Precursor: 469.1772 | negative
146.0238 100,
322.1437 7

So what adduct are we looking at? [M-H]-. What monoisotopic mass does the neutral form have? 470.1842. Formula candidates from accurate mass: C22H40Cl2O2S2 (-0.4 ppm), C28H26N2O5 (+0.6 ppm), C17H30F3N6O2PS (+0.9 ppm), C18H24F2N8O5 (+1.5 ppm), C31H25F3O (-2.7 ppm); 136 CHNOPSFCl formulas within 5 ppm. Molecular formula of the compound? C28H26N2O5. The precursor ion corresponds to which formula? C28H25N2O5-. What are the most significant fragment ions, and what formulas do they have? 322.1437 C20H20NO3-. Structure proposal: CCCCOC(=O)c1ccc(NC(=O)C(Cc2ccccc2)N2C(=O)c3ccccc3C2=O)cc1. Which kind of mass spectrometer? Orbitrap ID-X. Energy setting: 30% (normalized).
